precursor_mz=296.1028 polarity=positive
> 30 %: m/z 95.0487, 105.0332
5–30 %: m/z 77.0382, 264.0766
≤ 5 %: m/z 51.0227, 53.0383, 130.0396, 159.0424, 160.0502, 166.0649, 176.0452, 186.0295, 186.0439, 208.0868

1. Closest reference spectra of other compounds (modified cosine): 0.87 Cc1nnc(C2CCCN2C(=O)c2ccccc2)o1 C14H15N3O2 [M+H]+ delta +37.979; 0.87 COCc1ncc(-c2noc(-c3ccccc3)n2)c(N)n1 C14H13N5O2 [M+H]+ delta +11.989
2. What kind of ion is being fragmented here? [M+H]+
3. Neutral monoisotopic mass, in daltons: 295.0957
4. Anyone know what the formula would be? C16H13N3O3
5. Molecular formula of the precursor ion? C16H14N3O3+
6. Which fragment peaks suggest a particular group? 105.0332 = benzoyl; 77.0382 = phenyl
7. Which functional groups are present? ketone, methoxy, carbamate, benzene ring, imidazole
8. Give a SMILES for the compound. COC(=O)Nc1nc2ccc(C(=O)c3ccccc3)cc2[nH]1
9. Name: mebendazole
10. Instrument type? Orbitrap ID-X
11. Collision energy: NCE 60
